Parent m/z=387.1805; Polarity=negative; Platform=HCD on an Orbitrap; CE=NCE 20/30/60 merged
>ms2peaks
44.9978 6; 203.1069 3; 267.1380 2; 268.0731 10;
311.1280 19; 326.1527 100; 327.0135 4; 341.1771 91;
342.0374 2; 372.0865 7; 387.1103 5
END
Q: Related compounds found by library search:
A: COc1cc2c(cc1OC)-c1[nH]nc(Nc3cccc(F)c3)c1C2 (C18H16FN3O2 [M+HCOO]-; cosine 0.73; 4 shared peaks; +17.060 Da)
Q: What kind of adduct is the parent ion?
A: [M+HCOO]-
Q: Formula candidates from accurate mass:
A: C15H27N4O3P (+0.6 ppm), C22H27FS (+1.6 ppm), C21H26O4 (-2.4 ppm), C12H25F3N6S (+2.8 ppm); 21 CHNOPSFCl formulas within 5 ppm
Q: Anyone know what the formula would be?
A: C21H26O4
Q: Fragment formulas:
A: 326.1527 C20H22O4-; 311.1280 C19H19O4-; 268.0731 C16H12O4-
Q: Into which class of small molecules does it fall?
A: Lipids and lipid-like molecules > Steroids and steroid derivatives
Q: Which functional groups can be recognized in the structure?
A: lactone; phenol; methoxy; benzene ring
Q: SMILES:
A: C(C)(C)c1cc(O)c2c(c1OC)CCC1C3=C(CCC21C)C(=O)OC3
Q: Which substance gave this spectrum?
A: Neotriptophenolide
Q: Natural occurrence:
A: Tripterygium wilfordii, Tripterygium hypoglaucum
